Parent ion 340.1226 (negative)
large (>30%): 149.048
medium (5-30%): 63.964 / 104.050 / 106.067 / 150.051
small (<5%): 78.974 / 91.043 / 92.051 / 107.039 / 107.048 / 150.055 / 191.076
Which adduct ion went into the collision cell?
[M-H]-
Formula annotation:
C16H23NO5S
What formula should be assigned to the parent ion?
C16H22NO5S-
Which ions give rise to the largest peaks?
149.048 C8H7NO2-; 106.067 C7H8N-; 104.050 C7H6N-; 92.051 C6H6N-; 63.964 O2S-
Assigned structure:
CC1(C)CCCC(CS(=O)(=O)Nc2ccc(CC(=O)O)cc2)O1
Q: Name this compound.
2-{4-[(6,6-dimethyloxan-2-yl)methanesulfonamido]phenyl}acetic acid
Which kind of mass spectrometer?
Bruker timsTOF Pro 2
Which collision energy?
60 eV
CCS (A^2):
184.9
